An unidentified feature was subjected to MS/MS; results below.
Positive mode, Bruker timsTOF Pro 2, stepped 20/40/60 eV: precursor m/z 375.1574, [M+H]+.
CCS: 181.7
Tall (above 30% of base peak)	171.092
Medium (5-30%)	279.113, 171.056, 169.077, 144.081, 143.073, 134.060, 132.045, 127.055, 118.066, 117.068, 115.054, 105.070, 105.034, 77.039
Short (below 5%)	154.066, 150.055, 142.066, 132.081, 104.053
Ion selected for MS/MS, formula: C20H19N6O2+. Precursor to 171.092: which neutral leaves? C9H8N4O2. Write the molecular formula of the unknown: C20H18N6O2. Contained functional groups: amide; benzene ring; pyrazole. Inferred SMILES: O=C(Cn1nnc2ccccc2c1=O)NCc1ccccc1Cn1cccn1.
